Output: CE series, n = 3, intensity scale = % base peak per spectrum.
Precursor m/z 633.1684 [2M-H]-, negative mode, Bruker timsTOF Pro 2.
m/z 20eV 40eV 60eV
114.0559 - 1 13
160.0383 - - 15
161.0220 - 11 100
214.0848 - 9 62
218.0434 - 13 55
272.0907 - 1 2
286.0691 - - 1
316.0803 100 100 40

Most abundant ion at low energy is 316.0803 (C14H13F3NO4-); at high energy it is 161.0220 (C7H4F3O-).
Q: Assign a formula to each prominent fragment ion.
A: 316.0803 C14H13F3NO4-, 218.0434 C9H7F3NO2-, 214.0848 C11H11F3N-, 161.0220 C7H4F3O-, 114.0559 C5H8NO2-
Q: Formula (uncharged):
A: C14H14F3NO4
Q: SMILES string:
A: O=C(O)C1CCN(C(=O)COc2cccc(C(F)(F)F)c2)C1
